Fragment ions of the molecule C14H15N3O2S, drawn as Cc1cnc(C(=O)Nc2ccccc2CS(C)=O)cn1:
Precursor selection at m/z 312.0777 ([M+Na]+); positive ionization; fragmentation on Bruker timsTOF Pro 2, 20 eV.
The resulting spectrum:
strong (>30%): 221.093 249.088 [C13H12N3NaO+]
medium (5-30%): 248.080 [C13H11N3NaO+] 312.077 [C14H15N3NaO2S+]
weak (<5%): 222.077
